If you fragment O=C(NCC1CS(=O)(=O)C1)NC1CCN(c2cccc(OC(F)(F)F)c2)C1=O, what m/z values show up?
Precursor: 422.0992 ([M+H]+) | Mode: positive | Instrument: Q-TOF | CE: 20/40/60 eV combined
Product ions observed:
101.007   5
119.017   12 C4H7O2S+
127.051   4
139.051   6
162.023   4
181.098   2
190.048   13 C8H7F3NO+
217.029   5
245.060   30
259.070   2
422.100   100 C16H19F3N3O5S+
